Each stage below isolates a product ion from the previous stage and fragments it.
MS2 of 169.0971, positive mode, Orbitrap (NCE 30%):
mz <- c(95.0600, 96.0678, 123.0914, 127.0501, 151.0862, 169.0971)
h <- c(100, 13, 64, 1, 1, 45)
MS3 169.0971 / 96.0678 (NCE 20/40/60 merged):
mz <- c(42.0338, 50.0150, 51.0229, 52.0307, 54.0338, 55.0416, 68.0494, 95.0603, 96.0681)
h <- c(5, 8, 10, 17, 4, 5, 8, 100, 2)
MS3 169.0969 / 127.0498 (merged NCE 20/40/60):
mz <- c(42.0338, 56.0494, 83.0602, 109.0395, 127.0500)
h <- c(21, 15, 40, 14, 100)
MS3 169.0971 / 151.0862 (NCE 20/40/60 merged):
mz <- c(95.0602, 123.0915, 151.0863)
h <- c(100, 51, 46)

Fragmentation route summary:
C8H13N2O2+, minus C3H5O2 gives C5H8N2+
C8H13N2O2+, minus C3H6 gives C5H7N2O2+
C8H13N2O2+, minus H2O gives C8H11N2O+
{"adduct": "[M+H]+", "formula": "C8H12N2O2", "smiles": "CC(Cc1ccnn1C)C(=O)O"}
